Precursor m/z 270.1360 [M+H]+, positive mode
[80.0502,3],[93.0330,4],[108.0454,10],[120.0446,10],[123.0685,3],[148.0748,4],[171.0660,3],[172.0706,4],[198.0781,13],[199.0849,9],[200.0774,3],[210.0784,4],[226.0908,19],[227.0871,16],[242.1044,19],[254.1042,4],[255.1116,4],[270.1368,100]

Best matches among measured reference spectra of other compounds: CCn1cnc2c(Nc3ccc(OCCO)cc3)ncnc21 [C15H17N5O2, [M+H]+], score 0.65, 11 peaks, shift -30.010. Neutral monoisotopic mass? 269.1277. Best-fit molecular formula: C14H15N5O. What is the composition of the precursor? C14H16N5O+. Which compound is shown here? 9-ethyl-N-(4-methoxyphenyl)-9H-purin-6-amine. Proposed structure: CCn1cnc2c(Nc3ccc(OC)cc3)ncnc21. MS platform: Bruker timsTOF Pro 2. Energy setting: stepped 20/40/60 eV.
